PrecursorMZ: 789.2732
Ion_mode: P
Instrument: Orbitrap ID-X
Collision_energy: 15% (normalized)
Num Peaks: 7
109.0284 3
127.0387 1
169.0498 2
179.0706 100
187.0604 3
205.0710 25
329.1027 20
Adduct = [M+NH4]+
Formula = C37H41NO17
Fragments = 329.1027 C18H17O6+, 205.0710 C8H13O6+, 179.0706 C10H11O3+
Rdbe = 18
Class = Hydrolyzable tannins
Name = Amidepsine H
Smiles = COc1cc(C)c(C(=O)Oc2cc(C)c(C(=O)Oc3cc(C)c(C(=O)NC(C)C(=O)O)c(O)c3)c(OC3OC(CO)C(O)C(O)C3OC(C)=O)c2)c(OC)c1
